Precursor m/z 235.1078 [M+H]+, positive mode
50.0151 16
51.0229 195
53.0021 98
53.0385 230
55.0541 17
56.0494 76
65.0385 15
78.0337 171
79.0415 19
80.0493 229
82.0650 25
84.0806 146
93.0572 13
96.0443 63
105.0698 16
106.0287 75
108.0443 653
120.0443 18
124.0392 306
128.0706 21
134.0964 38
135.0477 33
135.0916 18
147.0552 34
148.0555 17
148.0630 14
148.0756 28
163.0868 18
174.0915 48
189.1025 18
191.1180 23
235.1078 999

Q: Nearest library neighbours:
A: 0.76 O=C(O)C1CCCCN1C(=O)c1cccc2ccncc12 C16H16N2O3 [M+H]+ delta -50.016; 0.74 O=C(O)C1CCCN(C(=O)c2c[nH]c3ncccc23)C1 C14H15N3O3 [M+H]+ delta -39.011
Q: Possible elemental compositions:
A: C12H14N2O3 (+0.3 ppm), C10H16F2N2S (+1.3 ppm), C7H15ClN6O (+4.0 ppm), C6H15N6O2P (+4.8 ppm); 5 CHNOPSFCl formulas within 5 ppm
Q: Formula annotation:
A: C12H14N2O3
Q: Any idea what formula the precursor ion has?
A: C12H15N2O3+
Q: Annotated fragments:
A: 124.0392 C6H6NO2+; 108.0443 C6H6NO+; 53.0385 C4H5+
Q: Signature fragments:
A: 84.0806 = tetrahydropyridinium (piperidine type)
Q: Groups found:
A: carboxylic acid; amide; pyridine; piperidine
Q: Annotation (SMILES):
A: O=C(O)C1CCCCN1C(=O)c1cccnc1
Q: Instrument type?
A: Orbitrap ID-X, MSn scans merged into one pseudo-MS2
Q: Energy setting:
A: NCE 20/40/45/60 merged
